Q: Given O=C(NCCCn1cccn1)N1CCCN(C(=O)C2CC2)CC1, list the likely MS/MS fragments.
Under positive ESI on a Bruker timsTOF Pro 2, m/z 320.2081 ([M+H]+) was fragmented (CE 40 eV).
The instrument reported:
Mz:69.0338; h:73; annotation:C4H5O+ / Mz:81.0451; h:121; annotation:C4H5N2+ / Mz:101.1081; h:538; annotation:C5H13N2+ / Mz:109.0769; h:1000; annotation:C6H9N2+ / Mz:126.0922; h:379; annotation:C7H12NO+ / Mz:127.0882; h:209; annotation:C6H11N2O+ /
Mz:152.0828; h:752; annotation:C7H10N3O+ / Mz:169.1341; h:249; annotation:C9H17N2O+ / Mz:195.1136; h:58; annotation:C10H15N2O2+ / Mz:252.1705; h:83; annotation:C13H22N3O2+
Ion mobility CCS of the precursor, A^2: 170.6
